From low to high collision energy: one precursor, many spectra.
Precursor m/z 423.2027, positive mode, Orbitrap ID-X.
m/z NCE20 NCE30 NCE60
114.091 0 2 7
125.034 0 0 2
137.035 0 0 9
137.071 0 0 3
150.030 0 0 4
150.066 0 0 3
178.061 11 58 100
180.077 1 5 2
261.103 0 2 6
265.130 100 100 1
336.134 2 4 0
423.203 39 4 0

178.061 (C8H8N3O2+) becomes the base peak at high energy, while 265.130 (C12H17N4O3+) holds that role at low energy.
What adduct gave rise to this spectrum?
[M+H]+
Key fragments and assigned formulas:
265.130 C12H17N4O3+, 178.061 C8H8N3O2+
State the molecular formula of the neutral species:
C23H26N4O4
Give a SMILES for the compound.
COc1ccc2ccccc2c1C1NC(=O)NC2=C1C(=O)N(CCN1CCOCC1)C2
